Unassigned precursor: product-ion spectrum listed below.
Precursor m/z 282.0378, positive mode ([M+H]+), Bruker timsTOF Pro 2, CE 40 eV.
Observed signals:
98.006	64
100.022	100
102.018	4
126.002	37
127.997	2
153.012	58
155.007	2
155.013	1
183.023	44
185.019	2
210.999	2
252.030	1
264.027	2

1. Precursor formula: C11H12N3O2S2+
2. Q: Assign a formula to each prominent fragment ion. 153.012 C6H5N2OS+; 100.022 C4H6NS+; 98.006 C4H4NS+
3. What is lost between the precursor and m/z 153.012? C5H7NOS
4. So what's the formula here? C11H11N3O2S2
5. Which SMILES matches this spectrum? Cc1ncc(C(=O)Nc2nc3c(s2)COCC3)s1
